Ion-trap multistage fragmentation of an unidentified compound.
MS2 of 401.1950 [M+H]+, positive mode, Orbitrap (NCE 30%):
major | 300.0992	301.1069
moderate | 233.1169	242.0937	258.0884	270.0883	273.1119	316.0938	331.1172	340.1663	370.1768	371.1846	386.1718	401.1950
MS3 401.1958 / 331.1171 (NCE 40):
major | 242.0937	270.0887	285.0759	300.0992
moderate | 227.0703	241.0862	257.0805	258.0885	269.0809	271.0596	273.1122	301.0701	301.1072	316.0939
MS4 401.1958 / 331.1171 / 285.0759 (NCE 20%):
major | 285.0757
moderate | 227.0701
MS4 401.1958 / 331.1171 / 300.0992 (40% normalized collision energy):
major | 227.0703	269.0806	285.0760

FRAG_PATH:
C23H29O6+, minus C5H10 gives C18H19O6+, minus C2H6O gives C16H13O5+
C23H29O6+, minus C5H10 gives C18H19O6+, minus CH3O gives C17H16O5+
Formula: C23H28O6
Np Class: Shikimates and Phenylpropanoids / Lignans
Smiles: COc1cc2c(c(OC)c1OC)-c1c(cc3c(c1OC)OCO3)CC(C)C(C)C2
Reported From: Schisandra chinensis, Schisandra sphenanthera, Schisandra rubriflora, Schisandra propinqua, among others
